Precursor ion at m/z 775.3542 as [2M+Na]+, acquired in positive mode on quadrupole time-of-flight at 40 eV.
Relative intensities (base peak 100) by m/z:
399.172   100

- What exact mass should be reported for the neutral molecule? 376.1821
- Identify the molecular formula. C20H28N2O3S
